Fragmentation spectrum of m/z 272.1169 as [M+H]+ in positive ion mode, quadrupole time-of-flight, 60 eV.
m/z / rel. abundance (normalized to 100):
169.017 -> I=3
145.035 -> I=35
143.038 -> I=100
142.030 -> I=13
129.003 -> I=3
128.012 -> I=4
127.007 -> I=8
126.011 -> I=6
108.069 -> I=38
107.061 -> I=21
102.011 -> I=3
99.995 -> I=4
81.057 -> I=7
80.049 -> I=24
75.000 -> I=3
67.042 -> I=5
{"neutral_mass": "271.1088", "precursor_ion": "C12H19ClN3O2+", "fragments": "143.038 C6H8ClN2+; 108.069 C6H8N2+; 80.049 C5H6N+", "formula": "C12H18ClN3O2", "rdbe": "5", "groups": "alcohol; urea; pyridine; aryl chloride", "smiles": "Cc1nccc(NC(=O)NC(CO)C(C)C)c1Cl"}
